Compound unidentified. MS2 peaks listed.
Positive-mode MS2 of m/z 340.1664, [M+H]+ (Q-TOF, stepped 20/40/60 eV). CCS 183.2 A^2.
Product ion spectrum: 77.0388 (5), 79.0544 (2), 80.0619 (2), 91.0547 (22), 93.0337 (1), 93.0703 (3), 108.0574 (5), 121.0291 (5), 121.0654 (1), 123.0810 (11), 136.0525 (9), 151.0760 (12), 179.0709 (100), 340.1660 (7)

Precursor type [M+H]+; M(neutral) = 340.1664 - 1.0073 = 339.1591 Da.
Formula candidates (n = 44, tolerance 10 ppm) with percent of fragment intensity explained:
C12H21N9OS +0.4 ppm, 100%
C16H22FN3O4 -0.9 ppm, 100%
C19H21N3O3 +2.5 ppm, 100%
Candidate C19H21N3O3 preferred (+2.5 ppm, RDBE 11); candidates such as C12H21N9OS achieve the same coverage only with more heteroatom kinds.
My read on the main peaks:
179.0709 C10H11O3+, loss of C9H11N3
151.0760 C9H11O2+, loss of C10H11N3O
123.0810 C8H11O+, loss of C11H11N3O2
93.0703 C7H9+, loss of C12H13N3O3
91.0547 C7H7+, loss of C12H15N3O3
77.0388 C6H5+, loss of C13H17N3O3; phenyl
The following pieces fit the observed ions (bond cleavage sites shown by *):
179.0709 *C(=O)c1cc(OC)c(C)c(OC)c1
151.0760 *c1cc(OC)c(C)c(OC)c1
Identification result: N-(2-cyanoethyl)-3,5-dimethoxy-4-methyl-N-[(pyridin-2-yl)methyl]benzamide (C19H21N3O3) with SMILES COc1cc(C(=O)N(CCC#N)Cc2ccccn2)cc(OC)c1C.
